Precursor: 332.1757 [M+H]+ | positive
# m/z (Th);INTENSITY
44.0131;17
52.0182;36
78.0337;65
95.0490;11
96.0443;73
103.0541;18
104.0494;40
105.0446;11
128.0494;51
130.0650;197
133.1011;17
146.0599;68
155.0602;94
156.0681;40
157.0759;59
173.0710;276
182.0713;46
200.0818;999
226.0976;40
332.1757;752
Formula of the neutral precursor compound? C21H21N3O
Enter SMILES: n1cc(C(=O)NC(C)c2ccc(C)cc2C)ccc1-c1cccnc1
Instrument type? Orbitrap ID-X, MSn scans merged into one pseudo-MS2
Which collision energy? merged NCE 20/40/45/60
